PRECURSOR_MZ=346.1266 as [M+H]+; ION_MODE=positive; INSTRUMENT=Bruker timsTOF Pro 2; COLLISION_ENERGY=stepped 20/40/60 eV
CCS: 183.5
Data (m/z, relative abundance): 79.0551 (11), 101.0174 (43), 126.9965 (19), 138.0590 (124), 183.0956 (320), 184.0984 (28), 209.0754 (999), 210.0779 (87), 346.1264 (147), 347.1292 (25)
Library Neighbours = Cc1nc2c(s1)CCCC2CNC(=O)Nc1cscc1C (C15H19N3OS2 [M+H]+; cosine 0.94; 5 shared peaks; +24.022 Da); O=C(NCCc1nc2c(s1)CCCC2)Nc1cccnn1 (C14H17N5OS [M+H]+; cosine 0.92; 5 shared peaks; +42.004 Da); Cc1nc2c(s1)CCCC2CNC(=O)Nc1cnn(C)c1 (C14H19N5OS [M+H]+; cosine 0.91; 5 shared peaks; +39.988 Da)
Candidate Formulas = C12H20N5O5P (-2.6 ppm), C14H23N3O3S2 (+3.6 ppm), C11H19ClF3N5O2 (+4.0 ppm), C9H21FN5O6P (-5.9 ppm), C11H25ClN3O5P (-7.9 ppm); 67 CHNOPSFCl formulas within 10 ppm
Formula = C14H23N3O3S2
Precursor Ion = C14H24N3O3S2+
Smiles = CCS(=O)(=O)CCNC(=O)Nc1ncc(C2CCCCC2)s1
